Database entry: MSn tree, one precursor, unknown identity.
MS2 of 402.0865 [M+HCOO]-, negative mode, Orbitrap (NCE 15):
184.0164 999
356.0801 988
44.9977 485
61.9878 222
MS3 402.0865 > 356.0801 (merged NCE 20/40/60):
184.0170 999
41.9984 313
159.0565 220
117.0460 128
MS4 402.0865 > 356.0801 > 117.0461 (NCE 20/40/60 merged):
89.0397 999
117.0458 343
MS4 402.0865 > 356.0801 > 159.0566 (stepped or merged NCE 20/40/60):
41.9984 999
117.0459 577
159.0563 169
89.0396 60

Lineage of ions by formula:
C19H17ClN3O5- -(CH2O2)-> C18H15ClN3O3- -(C11H10ClNO3)-> C7H5N2-
C19H17ClN3O5- -(CH2O2)-> C18H15ClN3O3- -(C9H8ClNO2)-> C9H7N2O-
What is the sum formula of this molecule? C18H16ClN3O3. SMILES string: COc1cc(Cl)cc(C(=O)NCCc2nnc(-c3ccccc3)o2)c1.
